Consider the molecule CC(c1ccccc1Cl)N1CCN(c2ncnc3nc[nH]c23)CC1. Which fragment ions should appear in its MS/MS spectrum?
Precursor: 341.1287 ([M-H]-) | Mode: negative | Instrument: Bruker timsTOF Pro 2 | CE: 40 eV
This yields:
201.090, 100%
160.063, 97%
229.121, 89%
146.048, 84%
147.055, 70%
341.129, 67%
132.043, 17%
133.043, 15%
200.082, 15%
158.047, 14%
185.058, 13%
174.079, 12%
134.046, 12%
159.042, 12%
261.090, 9%
187.073, 8%
118.027, 7%
186.079, 4%
173.057, 3%
199.073, 3%
